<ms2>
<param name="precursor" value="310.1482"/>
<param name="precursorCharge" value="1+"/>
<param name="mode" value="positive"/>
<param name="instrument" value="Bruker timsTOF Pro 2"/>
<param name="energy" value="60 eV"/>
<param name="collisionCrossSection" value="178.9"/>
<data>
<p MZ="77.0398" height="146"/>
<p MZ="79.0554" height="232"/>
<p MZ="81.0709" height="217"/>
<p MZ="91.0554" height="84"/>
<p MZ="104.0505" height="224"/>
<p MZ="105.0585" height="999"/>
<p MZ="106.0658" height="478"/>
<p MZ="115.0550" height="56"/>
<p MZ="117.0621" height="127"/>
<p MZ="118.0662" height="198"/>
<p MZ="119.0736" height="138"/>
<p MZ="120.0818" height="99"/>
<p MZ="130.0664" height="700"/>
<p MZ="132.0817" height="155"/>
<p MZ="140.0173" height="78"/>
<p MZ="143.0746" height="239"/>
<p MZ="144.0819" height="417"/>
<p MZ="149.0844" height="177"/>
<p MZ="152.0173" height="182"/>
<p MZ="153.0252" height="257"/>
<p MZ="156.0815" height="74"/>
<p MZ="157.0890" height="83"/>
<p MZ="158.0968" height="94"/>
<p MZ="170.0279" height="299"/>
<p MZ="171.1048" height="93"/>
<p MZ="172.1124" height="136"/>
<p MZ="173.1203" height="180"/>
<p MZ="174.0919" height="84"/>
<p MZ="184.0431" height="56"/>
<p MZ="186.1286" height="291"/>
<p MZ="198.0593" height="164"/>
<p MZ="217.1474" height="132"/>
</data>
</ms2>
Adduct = [M+H]+
Neutral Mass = 309.1399
Formula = C16H23NO3S
Rdbe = 6
Smiles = O1CCN(c2ccc(S(=O)(=O)CC)cc2)CC12CCCC2
